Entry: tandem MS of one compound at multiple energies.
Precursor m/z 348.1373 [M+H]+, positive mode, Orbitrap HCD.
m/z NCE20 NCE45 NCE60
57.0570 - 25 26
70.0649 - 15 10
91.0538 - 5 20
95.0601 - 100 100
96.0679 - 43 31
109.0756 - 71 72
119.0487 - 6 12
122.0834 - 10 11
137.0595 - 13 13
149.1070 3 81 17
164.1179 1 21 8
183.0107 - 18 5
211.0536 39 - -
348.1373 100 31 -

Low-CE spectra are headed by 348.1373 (C17H22N3O3S+); high-CE spectra are headed by 95.0601 (C5H7N2+).
- Assign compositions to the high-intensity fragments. 211.0536 C9H11N2O2S+, 183.0107 C8H7O3S+, 164.1179 C9H14N3+, 149.1070 C9H13N2+, 122.0834 C7H10N2+, 119.0487 C8H7O+, 109.0756 C6H9N2+, 96.0679 C5H8N2+
- Deduce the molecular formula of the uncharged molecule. C17H21N3O3S
- Please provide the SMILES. CC(=O)c1cccc(S(=O)(=O)N2CCCC(c3ccn(C)n3)C2)c1
